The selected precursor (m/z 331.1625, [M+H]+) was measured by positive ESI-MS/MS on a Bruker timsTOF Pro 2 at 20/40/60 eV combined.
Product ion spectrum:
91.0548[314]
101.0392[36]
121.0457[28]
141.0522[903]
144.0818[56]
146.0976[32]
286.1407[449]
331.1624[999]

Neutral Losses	CH3NO (formamide (or NH3 + CO)) to 286.1407
Formula	C19H20F2N2O
Groups	amide, tertiary amine, benzene ring, pyrrolidine
Smiles	C1N(Cc2ccc(C(F)F)cc2)CCC1(C(N)=O)c1ccccc1
Name	1-{[4-(difluoromethyl)phenyl]methyl}-3-phenylpyrrolidine-3-carboxamide
